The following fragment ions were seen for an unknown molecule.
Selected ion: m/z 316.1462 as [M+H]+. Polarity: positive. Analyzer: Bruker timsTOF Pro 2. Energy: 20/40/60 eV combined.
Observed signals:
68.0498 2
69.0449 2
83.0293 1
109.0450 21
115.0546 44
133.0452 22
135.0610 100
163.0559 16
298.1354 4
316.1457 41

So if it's [M+H]+, the molecule itself is 316.1462 - 1.0073 = 315.1389 Da.
Accurate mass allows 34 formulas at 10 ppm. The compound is C17H18FN3O2 (+2.0 ppm, 10 rings plus double bonds).
Consistent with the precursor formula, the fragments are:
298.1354 C17H17FN3O+, loss of water (H2O)
163.0559 C10H8FO+, loss of C7H11N3O
135.0610 C9H8F+, loss of C8H11N3O2
133.0452 C9H6F+, loss of C8H13N3O2
115.0546 C9H7+, loss of C8H12FN3O2
109.0450 C7H6F+, loss of C10H13N3O2; fluorobenzyl
Give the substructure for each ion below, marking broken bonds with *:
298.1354 *C1CC(NC(=O)C2(c3ccccc3F)CC2)C1n1cccn1
163.0559 *C(=O)C1(c2ccccc2F)CC1
135.0610 *C1(c2ccccc2F)CC1
133.0452 *C1(c2ccccc2F)CC1
Pretty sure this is O=C(NC1CC(O)C1n1cccn1)C1(c2ccccc2F)CC1 - formula checks out as C17H18FN3O2.
